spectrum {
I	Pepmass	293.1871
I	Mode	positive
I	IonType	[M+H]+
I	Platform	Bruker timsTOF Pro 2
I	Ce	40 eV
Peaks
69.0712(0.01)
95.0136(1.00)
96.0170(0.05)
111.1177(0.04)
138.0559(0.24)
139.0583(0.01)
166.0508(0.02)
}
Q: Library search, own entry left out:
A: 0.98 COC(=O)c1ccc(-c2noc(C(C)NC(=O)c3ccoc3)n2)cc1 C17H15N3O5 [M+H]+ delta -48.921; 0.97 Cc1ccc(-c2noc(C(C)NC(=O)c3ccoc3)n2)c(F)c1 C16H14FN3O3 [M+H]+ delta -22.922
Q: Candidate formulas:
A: C9H24N8OS (+1.5 ppm), C16H24N2O3 (+3.9 ppm), C16H27ClF2 (+9.9 ppm), C21H24O (-9.9 ppm); 15 CHNOPSFCl formulas within 10 ppm
Q: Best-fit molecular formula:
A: C16H24N2O3
Q: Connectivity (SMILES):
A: CC1CCC(C)(NC(=O)C(C)NC(=O)c2ccoc2)CC1
